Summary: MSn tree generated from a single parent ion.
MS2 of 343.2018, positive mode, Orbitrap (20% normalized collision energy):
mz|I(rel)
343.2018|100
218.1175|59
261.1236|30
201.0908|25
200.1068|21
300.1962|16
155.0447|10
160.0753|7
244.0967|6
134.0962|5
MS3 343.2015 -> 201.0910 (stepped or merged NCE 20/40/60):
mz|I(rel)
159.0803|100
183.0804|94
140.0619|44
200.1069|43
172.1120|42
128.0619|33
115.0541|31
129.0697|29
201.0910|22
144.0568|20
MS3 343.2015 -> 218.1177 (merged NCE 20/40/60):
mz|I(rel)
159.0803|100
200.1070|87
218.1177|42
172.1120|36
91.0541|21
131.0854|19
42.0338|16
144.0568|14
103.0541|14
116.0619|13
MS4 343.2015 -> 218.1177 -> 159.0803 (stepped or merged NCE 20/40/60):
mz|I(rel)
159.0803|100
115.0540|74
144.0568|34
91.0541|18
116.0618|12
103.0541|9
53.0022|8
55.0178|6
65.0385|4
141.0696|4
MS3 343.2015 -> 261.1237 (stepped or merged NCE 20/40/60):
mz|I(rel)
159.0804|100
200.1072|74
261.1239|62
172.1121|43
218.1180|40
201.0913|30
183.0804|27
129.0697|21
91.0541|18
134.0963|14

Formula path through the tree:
C20H27N2O3+ -(C7H14N2O)-> C13H13O2+
C20H27N2O3+ -(C7H11NO)-> C13H16NO2+ -(C2H5NO)-> C11H11O+
C20H27N2O3+ -(C6H10)-> C14H17N2O3+
ADDUCT	[M+H]+
FORMULA	C20H26N2O3
SMILES	CCc1ccc(C2NC(=O)NC(C)=C2C(=O)OC2CCCCC2)cc1
